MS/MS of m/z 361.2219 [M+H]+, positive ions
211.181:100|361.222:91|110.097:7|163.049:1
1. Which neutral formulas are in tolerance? C14H28F4N4O2 (-0.6 ppm), C17H27F3N4O (+2.6 ppm), C11H29FN6O6 (+3.8 ppm); 31 CHNOPSFCl formulas within 10 ppm
2. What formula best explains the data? C17H27F3N4O
3. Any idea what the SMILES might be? CC(C)(C)C(=O)NCC1CCCN(Cc2nccn2CC(F)(F)F)C1
4. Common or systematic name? 2,2-dimethyl-N-[(1-{[1-(2,2,2-trifluoroethyl)-1H-imidazol-2-yl]methyl}piperidin-3-yl)methyl]propanamide
5. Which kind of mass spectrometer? Bruker timsTOF Pro 2
6. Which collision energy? stepped 20/40/60 eV
7. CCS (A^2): 180.4
